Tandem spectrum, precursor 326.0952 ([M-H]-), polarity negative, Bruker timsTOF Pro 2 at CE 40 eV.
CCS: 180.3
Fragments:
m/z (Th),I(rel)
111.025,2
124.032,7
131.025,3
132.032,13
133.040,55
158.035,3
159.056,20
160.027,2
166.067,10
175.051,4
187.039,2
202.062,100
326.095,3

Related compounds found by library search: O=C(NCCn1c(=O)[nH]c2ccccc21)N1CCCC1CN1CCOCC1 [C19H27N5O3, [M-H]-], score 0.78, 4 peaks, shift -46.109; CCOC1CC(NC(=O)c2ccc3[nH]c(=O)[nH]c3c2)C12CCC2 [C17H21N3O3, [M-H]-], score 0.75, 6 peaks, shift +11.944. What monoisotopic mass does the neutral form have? 327.1019. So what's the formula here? C17H14FN3O3. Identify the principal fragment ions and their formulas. 202.062 C10H8N3O2-; 175.051 C9H7N2O2-; 166.067 C9H9FNO-; 158.035 C8H4N3O-; 133.040 C7H5N2O-; 132.032 C7H4N2O-. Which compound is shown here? 5-(6-fluoro-2,3,4,5-tetrahydro-1,4-benzoxazepine-4-carbonyl)-2,3-dihydro-1H-1,3-benzodiazol-2-one. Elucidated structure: O=C(c1ccc2[nH]c(=O)[nH]c2c1)N1CCOc2cccc(F)c2C1.
